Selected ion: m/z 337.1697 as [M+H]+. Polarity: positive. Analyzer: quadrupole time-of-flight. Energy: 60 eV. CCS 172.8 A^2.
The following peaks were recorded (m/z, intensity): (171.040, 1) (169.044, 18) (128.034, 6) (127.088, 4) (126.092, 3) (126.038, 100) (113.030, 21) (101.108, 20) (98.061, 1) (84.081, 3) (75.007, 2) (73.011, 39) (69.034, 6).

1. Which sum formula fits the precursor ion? C16H25N4O2S+
2. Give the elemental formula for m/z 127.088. C6H11N2O+
3. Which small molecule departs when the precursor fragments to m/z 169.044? C9H16N2O
4. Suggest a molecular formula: C16H24N4O2S
5. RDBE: 7
6. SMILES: Cc1cnc(CCNC(=O)N2CCCN(C(=O)C3CC3)CC2)s1
7. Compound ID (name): 4-cyclopropanecarbonyl-N-[2-(5-methyl-1,3-thiazol-2-yl)ethyl]-1,4-diazepane-1-carboxamide
